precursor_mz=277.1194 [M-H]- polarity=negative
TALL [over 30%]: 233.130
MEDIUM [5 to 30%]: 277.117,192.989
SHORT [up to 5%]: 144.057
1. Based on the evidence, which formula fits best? C14H18N2O4
2. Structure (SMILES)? CC1(C)CC(NC(=O)c2cccc(C(=O)O)n2)CCO1
3. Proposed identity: 6-[(2,2-dimethyloxan-4-yl)carbamoyl]pyridine-2-carboxylic acid
4. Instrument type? Orbitrap ID-X
5. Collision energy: NCE 20%
